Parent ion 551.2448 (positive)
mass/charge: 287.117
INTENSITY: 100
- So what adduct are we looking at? [2M+Na]+
- Anyone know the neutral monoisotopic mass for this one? 264.1274
- Write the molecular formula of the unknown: C14H17FN2O2
- Which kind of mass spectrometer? Bruker timsTOF Pro 2
- CE: 20/40/60 eV combined
- CCS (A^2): 231.1
